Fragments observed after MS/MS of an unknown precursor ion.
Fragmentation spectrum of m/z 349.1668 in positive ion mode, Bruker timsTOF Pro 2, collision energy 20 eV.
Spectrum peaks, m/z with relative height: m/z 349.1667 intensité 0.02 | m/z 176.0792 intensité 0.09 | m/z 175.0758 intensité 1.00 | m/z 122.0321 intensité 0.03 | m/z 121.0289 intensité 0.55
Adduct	[M+H]+
Formula	C20H20N4O2
Smiles	c1(-c2nc(C)n[nH]2)ccccc1NC(=O)c1ccc(OCC2CC2)cc1
